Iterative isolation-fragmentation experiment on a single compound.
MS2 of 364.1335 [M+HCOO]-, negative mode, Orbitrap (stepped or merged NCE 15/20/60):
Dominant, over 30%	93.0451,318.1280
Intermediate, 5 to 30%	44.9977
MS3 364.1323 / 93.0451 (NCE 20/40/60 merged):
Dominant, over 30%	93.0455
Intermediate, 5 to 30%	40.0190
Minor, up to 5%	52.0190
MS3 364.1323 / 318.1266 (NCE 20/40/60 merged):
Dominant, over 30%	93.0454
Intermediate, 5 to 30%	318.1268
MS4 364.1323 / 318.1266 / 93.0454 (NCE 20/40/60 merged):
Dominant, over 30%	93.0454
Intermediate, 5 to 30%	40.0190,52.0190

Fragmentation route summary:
C17H22N3O4S-, minus C12H17NO4S gives C5H5N2-
C17H22N3O4S-, minus CH2O2 gives C16H20N3O2S-, minus C11H15NO2S gives C5H5N2-
1. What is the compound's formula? C16H21N3O2S
2. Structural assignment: CC(C)(C)c1ccc(S(=O)(=O)N2CCc3nc[nH]c3C2)cc1
